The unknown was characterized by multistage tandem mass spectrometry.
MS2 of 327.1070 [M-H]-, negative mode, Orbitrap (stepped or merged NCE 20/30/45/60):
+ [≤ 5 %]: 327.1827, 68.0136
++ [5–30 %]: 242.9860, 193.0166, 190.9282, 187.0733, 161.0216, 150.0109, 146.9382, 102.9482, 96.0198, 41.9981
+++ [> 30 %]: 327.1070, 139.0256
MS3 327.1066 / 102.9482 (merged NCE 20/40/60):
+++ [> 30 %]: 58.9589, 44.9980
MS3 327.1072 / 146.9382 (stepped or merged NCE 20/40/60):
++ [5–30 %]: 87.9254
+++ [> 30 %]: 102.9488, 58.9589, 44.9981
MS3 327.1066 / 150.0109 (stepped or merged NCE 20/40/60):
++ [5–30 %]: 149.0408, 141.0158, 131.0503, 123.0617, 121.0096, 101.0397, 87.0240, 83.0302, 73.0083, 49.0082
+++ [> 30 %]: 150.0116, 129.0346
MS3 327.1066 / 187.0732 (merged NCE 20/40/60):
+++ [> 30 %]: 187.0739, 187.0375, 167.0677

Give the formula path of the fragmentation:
C14H14F3N4O2-, minus C4H4N4O2 gives C10H10F3-
Anyone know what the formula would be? C14H15F3N4O2. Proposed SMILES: O=C(NCc1n[nH]c(=O)[nH]1)C(C)(C)c1cccc(C(F)(F)F)c1.
